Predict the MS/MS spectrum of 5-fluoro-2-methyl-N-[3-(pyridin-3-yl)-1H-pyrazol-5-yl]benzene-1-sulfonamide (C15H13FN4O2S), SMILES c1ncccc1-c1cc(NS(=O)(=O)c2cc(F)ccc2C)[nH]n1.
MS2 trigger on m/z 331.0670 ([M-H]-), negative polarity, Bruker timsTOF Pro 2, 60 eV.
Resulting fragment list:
(89.0392 0.17);
(109.0457 1.00);
(125.0396 0.04);
(127.0013 0.02);
(159.0668 0.06);
(173.0078 0.03)
CCS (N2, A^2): 173.6
